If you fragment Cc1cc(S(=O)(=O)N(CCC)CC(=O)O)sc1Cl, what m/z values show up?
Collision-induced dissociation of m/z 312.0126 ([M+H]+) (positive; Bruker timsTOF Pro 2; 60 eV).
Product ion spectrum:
146.966 <5%>, 132.988 <2%> C5H6ClS+, 130.972 <8%> C5H4ClS+, 118.972 <100%> C4H4ClS+, 102.995 <3%>, 98.019 <3%> C5H6S+, 97.011 <4%> C5H5S+, 96.003 <4%> C5H4S+, 94.995 <2%> C5H3S+, 87.000 <82%>, 84.004 <2%>, 78.941 <19%>
